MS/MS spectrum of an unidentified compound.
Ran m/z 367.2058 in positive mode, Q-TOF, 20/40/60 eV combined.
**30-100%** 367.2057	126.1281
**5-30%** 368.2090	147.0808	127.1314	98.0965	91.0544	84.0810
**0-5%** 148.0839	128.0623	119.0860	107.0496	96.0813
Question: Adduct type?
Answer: [M+H]+
Question: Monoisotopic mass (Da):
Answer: 366.1977
Question: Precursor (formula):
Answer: C19H31N2O3S+
Question: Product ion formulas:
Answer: 147.0808 C10H11O+, 126.1281 C8H16N+, 84.0810 C5H10N+
Question: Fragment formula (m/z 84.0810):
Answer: C5H10N+
Question: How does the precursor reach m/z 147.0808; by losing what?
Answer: C9H20N2O2S
Question: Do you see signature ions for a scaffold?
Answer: 107.0496 = hydroxybenzyl, 91.0544 = benzyl/tropylium, 84.0810 = tetrahydropyridinium (piperidine type)
Question: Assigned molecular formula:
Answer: C19H30N2O3S
Question: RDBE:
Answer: 6
Question: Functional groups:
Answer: tertiary amine, sulfonamide, benzene ring, piperidine
Question: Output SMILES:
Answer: CCCN1CCC(N(C)S(=O)(=O)CCc2ccc3c(c2)CCO3)CC1
